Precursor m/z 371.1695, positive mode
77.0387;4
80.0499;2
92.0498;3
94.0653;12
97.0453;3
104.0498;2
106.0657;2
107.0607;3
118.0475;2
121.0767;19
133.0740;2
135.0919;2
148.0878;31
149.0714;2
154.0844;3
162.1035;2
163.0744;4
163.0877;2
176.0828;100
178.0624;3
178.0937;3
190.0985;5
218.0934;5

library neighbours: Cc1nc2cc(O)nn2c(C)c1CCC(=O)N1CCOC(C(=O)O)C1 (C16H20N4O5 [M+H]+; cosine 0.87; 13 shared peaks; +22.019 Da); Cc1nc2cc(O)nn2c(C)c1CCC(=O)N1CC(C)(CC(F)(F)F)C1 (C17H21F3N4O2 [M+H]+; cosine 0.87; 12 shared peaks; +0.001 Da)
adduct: [M+H]+
formula: C17H21F3N4O2
precursor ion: C17H22F3N4O2+
rdbe: 8
smiles: C(Cc1c(C)nc2cc(O)nn2c1C)C(=O)N1CCC(C(F)(F)F)CC1
instrument: Bruker timsTOF Pro 2
collision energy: 60 eV
ccs: 185.1
